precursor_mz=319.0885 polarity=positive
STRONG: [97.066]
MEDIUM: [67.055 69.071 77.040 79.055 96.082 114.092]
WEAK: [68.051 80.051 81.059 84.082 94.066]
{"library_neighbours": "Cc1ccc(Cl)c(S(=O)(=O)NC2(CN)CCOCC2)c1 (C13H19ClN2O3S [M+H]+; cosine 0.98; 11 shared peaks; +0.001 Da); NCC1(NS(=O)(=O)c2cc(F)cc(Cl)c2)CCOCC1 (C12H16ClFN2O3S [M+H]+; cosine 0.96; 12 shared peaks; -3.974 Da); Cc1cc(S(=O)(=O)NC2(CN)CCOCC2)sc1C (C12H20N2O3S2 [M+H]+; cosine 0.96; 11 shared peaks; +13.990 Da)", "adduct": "[M+H]+", "formula": "C13H19ClN2O3S", "precursor_ion": "C13H20ClN2O3S+", "rdbe": "5", "groups": "primary amine, sulfonamide, benzene ring, aryl chloride", "smiles": "Cc1cccc(Cl)c1S(=O)(=O)NC1(CN)CCOCC1", "instrument": "Bruker timsTOF Pro 2", "collision_energy": "40 eV", "ccs": "169.1"}
